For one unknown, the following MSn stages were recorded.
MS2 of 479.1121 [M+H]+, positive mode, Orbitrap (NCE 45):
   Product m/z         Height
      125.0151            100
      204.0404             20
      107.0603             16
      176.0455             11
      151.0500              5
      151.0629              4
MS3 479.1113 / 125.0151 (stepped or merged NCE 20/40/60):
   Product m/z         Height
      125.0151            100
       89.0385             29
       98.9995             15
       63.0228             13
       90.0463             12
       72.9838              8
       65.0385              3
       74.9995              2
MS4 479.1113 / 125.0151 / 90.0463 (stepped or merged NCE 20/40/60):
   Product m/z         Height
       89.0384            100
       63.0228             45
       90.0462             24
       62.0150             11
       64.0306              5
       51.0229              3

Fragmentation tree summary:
C24H20ClN4O5+, minus C17H14N4O5 gives C7H6Cl+, minus Cl gives C7H6+
{"formula": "C24H19ClN4O5", "smiles": "O=C(Cn1c(=O)n(Cc2ccc(Cl)cc2)c(=O)c2ncccc21)Nc1ccc2c(c1)OCCO2"}
